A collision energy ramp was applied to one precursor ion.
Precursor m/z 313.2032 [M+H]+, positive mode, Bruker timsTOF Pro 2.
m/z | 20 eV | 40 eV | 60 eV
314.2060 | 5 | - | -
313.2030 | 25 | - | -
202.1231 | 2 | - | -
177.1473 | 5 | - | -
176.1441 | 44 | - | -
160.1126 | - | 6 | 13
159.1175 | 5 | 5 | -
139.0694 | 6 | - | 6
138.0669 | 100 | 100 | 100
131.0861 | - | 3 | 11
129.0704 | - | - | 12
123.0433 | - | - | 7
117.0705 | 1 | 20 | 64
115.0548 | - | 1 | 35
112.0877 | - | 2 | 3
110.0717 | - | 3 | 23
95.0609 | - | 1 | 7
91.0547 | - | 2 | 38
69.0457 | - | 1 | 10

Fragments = 176.1441 C12H18N+; 160.1126 C11H14N+; 138.0669 C6H8N3O+; 131.0861 C10H11+; 129.0704 C10H9+; 117.0705 C9H9+; 115.0548 C9H7+; 110.0717 C5H8N3+
Formula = C18H24N4O
Smiles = Cc1cc(NC(=O)N2CCC(c3ccccc3)C2(C)C)n(C)n1
